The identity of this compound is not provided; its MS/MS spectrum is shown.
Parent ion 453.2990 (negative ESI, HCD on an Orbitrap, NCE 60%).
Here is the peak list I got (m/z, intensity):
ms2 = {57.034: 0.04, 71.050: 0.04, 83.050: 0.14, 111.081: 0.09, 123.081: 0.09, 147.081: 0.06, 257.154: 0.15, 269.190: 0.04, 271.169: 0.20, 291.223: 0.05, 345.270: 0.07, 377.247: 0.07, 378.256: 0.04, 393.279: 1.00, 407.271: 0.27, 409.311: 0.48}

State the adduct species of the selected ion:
[M-H]-
Mass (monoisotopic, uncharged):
454.3083
State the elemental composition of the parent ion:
C29H41O4-
Neutral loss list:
CO2 (carbon dioxide) to 409.311
Formula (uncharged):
C29H42O4
Degree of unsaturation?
9
Classification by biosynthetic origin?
Terpenoids; Steroids
What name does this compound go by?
Antcin A
Deduced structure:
C=C(CCC(C)C1CCC2C3=C(C(=O)CC21C)C1(C)CCC(=O)C(C)C1CC3)C(C)C(=O)O
